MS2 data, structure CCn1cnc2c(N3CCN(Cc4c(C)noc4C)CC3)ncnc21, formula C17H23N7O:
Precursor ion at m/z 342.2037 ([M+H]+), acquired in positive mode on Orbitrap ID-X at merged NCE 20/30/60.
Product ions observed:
{"mz": [68.0493, 110.0598, 342.2029, 233.1509, 190.1086, 231.1353, 164.0930, 43.0179, 162.0773, 136.0616], "intensity": [100, 84, 55, 45, 21, 20, 6, 5, 5, 2], "ann": ["C4H6N+", "C6H8NO+", "C17H24N7O+", "C11H17N6+", "C9H12N5+", "C11H15N6+", "C7H10N5+", "", "C7H8N5+", "C5H6N5+"]}
